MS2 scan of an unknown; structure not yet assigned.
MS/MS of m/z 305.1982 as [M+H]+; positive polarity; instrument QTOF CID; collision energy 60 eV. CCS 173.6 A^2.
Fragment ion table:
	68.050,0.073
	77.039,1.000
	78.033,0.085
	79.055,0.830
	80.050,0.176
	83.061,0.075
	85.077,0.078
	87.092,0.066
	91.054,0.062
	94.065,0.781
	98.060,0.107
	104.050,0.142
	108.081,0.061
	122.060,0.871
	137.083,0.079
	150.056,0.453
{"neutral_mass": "304.1899", "precursor_ion": "C16H25N4O2+", "fragments": "150.056 C8H8NO2+, 122.060 C7H8NO+, 104.050 C7H6N+, 98.060 C5H8NO+, 94.065 C6H8N+, 80.050 C5H6N+, 79.055 C6H7+, 77.039 C6H5+", "formula": "C16H24N4O2", "rdbe": "7", "groups": "amide, secondary amine, tertiary amine, pyridine, piperazine, pyrrolidine", "name": "6-ethyl-4-[3-(piperazin-1-yl)pyrrolidine-1-carbonyl]-1,2-dihydropyridin-2-one", "smiles": "CCc1cc(C(=O)N2CCC(N3CCNCC3)C2)cc(=O)[nH]1"}
